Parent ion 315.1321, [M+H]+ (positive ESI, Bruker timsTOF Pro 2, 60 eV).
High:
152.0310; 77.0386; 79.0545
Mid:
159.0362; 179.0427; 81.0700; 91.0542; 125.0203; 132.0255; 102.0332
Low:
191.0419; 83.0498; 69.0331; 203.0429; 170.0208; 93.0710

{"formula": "C15H17F3N2O2", "smiles": "N#Cc1ccc(C(F)(F)F)c(NCC2(CCO)CCOC2)c1"}
